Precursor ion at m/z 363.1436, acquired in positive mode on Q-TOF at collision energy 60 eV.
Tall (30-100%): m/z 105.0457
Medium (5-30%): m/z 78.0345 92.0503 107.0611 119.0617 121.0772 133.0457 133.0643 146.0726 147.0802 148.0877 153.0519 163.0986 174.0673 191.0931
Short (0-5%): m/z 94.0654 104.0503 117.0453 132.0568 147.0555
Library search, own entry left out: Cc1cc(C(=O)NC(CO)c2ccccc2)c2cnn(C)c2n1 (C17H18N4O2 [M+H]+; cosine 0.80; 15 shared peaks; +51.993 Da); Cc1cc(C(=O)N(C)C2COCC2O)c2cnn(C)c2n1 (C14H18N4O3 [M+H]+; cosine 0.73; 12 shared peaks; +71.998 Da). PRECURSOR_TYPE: [M+H]+. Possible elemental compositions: C18H17F3N4O (+2.4 ppm), C17H21F3O5 (+6.1 ppm), C13H28FO6PS (+9.7 ppm); 98 CHNOPSFCl formulas within 10 ppm. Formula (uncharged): C18H17F3N4O. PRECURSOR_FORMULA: C18H18F3N4O+. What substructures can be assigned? amide; benzene ring; pyridine; pyrazole; trifluoromethyl. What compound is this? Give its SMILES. Cc1cc(C(=O)NC(C)c2cccc(C(F)(F)F)c2)c2cnn(C)c2n1.
